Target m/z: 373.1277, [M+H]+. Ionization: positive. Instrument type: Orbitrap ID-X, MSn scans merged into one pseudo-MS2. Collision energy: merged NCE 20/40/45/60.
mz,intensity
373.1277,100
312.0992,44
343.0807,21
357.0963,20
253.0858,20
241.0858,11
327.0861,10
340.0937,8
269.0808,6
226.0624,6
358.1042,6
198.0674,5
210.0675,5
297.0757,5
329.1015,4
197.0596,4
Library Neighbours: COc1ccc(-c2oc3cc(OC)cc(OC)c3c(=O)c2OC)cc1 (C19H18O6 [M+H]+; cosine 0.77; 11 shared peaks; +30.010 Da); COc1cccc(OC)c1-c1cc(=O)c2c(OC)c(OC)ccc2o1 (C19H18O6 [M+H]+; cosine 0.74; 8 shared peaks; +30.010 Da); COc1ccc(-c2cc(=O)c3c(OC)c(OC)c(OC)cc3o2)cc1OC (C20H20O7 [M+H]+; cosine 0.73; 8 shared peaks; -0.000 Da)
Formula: C20H20O7
Fragments: 357.0963 C19H17O7+; 343.0807 C18H15O7+; 340.0937 C19H16O6+; 327.0861 C18H15O6+; 312.0992 C18H16O5+
Np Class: Shikimates and Phenylpropanoids > Flavonoids > Flavonols
Groups: methoxy; benzene ring
Smiles: COc1cc(OC)c2c(=O)c(OC)c(-c3ccc(OC)c(OC)c3)oc2c1
Name: Quercetin pentamethyl ether
Main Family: Zingiberaceae
